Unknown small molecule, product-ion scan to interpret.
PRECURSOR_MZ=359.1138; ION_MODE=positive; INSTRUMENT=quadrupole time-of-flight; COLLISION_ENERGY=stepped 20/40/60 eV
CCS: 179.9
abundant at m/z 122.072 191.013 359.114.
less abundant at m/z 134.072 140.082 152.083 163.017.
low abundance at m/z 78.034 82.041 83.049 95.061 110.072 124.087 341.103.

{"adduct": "[M+H]+", "formula": "C15H14F4N4O2", "groups": "amide; benzene ring; trifluoromethyl; aryl fluoride", "smiles": "O=C(NCC1CCOC1c1ncn[nH]1)c1ccc(F)c(C(F)(F)F)c1"}
